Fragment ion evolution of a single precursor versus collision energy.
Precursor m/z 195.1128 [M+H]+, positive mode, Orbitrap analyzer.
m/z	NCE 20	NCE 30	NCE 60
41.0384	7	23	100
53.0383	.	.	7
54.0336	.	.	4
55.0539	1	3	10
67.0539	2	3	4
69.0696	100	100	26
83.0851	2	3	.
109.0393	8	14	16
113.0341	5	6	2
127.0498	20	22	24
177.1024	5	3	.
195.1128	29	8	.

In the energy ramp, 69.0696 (C5H9+) starts as the base peak and 41.0384 (C3H5+) ends as it.
Can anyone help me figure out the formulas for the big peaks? 127.0498 C5H7N2O2+, 109.0393 C5H5N2O+, 69.0696 C5H9+, 55.0539 C4H7+, 41.0384 C3H5+. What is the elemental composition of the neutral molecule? C10H14N2O2. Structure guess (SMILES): C(C)(C1CC1)n1nc(C(=O)O)cc1C.
